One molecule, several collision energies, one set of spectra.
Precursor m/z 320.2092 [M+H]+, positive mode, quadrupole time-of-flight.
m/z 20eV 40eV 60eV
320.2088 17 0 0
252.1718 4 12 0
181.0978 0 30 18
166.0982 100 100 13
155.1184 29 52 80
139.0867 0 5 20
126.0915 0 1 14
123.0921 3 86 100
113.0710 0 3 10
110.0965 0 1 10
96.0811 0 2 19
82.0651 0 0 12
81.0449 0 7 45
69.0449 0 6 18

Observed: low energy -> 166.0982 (C8H12N3O+) base peak; high energy -> 123.0921 (C7H11N2+) base peak.
Which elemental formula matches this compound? C16H25N5O2. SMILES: CC(CNC(=O)N1CCC2(CC1)CNC(=O)C2)Cn1cccn1.
